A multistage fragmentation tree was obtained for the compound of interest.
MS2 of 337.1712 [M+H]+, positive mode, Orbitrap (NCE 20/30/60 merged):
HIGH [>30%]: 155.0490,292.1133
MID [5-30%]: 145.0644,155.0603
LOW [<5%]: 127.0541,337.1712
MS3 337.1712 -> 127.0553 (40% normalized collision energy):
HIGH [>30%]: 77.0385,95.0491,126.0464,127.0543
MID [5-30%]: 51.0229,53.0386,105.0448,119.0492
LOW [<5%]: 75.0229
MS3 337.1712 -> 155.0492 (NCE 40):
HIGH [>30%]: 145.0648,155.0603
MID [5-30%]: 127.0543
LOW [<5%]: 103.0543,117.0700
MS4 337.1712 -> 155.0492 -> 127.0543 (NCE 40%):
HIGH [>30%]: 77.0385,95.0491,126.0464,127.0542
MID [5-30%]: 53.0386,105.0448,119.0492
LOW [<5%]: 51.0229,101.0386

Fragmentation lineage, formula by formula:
C21H22FN2O+ -(C10H15FN2)-> C11H7O+ -(CO)-> C10H7+
{"formula": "C21H21FN2O", "smiles": "CN(C)C(CNC(=O)c1ccc2ccccc2c1)c1ccc(F)cc1"}
